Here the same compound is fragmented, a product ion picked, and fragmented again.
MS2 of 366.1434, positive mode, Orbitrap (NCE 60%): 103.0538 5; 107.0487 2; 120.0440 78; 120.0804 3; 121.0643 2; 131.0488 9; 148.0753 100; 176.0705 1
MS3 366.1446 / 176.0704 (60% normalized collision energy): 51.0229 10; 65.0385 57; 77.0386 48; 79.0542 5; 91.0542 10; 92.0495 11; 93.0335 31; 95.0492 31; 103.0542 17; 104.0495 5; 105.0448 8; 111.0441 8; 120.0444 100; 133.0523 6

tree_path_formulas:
C20H20N3O4+, minus C10H10N2O2 gives C10H10NO2+
adduct: [M+H]+
formula: C20H19N3O4
smiles: c12ccccc1N(Cc1nc(-c3ccccc3OCC)no1)C(=O)C(C)O2
name: 4-{[3-(2-ETHOXYPHENYL)-1,2,4-OXADIAZOL-5-YL]METHYL}-2-METHYL-3,4-DIHYDRO-2H-1,4-BENZOXAZIN-3-ONE
